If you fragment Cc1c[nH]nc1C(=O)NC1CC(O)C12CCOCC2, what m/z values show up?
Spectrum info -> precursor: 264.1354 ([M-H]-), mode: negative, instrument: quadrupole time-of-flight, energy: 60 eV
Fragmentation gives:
LOW [<5%]: 65.0035 [C4HO-]; 79.0552 [C6H7-]; 80.0388 [C4H4N2-]; 80.0486 [C5H6N-]; 82.0654 [C5H8N-]; 91.0554 [C7H7-]; 92.0511 [C6H6N-]; 108.0339 [C5H4N2O-]; 120.0199 [C5H2N3O-]; 120.0814 [C8H10N-]; 146.0977
MID [5-30%]: 79.0306 [C4H3N2-]; 91.0301 [C5H3N2-]; 134.0378 [C6H4N3O-]
HIGH [>30%]: 81.0460 [C4H5N2-]
CCS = 165.4
